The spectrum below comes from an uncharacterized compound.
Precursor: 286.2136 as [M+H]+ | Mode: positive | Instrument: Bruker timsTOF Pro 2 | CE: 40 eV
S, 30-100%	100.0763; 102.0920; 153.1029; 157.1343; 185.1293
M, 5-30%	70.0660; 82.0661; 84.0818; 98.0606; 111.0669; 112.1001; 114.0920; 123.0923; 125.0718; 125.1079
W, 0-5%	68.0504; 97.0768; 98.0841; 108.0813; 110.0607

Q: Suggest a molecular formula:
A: C14H27N3O3
Q: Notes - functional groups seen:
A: amide; lactam; methoxy; tertiary amine; piperazine
Q: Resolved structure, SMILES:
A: CN(C(=O)C(C)N1CCN(CCOC)C(=O)C1)C(C)C
